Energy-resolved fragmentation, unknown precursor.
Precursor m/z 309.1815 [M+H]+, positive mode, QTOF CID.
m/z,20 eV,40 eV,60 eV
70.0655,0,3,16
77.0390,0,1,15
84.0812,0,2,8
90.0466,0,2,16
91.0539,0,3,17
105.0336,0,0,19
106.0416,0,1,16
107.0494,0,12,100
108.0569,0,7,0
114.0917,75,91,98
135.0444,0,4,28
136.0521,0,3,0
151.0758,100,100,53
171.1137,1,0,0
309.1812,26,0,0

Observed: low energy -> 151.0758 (C9H11O2+) base peak; high energy -> 107.0494 (C7H7O+) base peak.
Formula	C16H24N2O4
Smiles	COc1ccc(CNC(=O)C(C)N2CCOCC2)cc1OC
